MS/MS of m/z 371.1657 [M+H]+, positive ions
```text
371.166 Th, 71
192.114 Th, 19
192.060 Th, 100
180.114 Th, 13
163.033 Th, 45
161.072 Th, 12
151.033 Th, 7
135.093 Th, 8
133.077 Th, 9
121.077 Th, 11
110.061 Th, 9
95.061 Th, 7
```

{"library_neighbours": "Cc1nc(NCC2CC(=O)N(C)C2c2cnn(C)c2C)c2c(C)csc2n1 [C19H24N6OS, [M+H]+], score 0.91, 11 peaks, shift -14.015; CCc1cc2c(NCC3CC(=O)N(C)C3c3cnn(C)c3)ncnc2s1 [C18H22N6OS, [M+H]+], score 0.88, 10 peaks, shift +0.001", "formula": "C18H22N6OS", "smiles": "Cc1nc(NCC2CC(=O)N(C)C2c2cnn(C)c2)c2c(C)csc2n1", "instrument": "Bruker timsTOF Pro 2", "collision_energy": "stepped 20/40/60 eV", "ccs": "189.4"}
